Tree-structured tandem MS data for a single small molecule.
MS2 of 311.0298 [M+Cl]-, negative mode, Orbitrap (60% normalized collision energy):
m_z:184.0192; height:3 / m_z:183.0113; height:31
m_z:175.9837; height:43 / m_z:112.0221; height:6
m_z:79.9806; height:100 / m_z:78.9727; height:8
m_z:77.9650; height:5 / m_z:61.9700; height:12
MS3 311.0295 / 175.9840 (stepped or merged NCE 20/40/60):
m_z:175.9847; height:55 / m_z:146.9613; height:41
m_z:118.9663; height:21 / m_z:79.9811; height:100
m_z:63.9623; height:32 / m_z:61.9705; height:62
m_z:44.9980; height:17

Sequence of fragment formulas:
C10H16ClN2O3S2-, minus C5H10ClNO gives C5H6NO2S2-
1. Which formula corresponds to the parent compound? C10H16N2O3S2
2. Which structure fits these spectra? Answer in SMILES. CCC(C)NC(=O)c1cc(S(N)(=O)=O)c(C)s1
